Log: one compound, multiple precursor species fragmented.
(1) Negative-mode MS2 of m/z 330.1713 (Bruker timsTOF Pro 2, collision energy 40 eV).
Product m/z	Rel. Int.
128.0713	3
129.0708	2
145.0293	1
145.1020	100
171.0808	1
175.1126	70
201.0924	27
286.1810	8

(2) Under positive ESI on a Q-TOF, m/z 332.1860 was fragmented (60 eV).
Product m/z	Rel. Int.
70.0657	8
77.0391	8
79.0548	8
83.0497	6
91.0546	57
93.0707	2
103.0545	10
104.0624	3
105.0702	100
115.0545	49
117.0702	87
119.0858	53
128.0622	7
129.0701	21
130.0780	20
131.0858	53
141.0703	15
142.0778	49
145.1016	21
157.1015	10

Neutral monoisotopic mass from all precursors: 331.1786 from 330.1713 as [M-H]-; 331.1787 from 332.1860 as [M+H]+.
{"formula": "C19H25NO4", "fragments": "from the [M-H]- precursor, 286.1810 C18H24NO2-, 201.0924 C13H13O2-, 175.1126 C12H15O-, 145.1020 C11H13-", "smiles": "Cc1ccccc1C1(C(=O)N2CCCC2CC(=O)O)CCOCC1"}
